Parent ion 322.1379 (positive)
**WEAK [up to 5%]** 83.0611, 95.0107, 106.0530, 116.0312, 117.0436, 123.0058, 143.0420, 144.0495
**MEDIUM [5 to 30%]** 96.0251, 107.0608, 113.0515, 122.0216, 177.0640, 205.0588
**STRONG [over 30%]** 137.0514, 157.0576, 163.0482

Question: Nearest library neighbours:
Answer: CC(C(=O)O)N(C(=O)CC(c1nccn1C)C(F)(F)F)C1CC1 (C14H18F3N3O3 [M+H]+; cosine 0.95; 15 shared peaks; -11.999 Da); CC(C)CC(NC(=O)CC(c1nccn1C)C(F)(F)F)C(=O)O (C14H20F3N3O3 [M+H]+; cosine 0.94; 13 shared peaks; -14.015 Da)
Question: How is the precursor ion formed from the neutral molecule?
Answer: [M+H]+
Question: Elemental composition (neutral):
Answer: C13H18F3N3O3
Question: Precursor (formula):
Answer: C13H19F3N3O3+
Question: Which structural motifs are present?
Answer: carboxylic acid, amide, imidazole, trifluoromethyl
Question: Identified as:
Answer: 2-[4,4,4-trifluoro-3-(1-methyl-1H-imidazol-2-yl)butanamido]pentanoic acid
Question: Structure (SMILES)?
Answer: CCCC(NC(=O)CC(c1nccn1C)C(F)(F)F)C(=O)O
Question: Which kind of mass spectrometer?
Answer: Bruker timsTOF Pro 2
Question: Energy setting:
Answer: 60 eV
Question: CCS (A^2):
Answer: 169.6
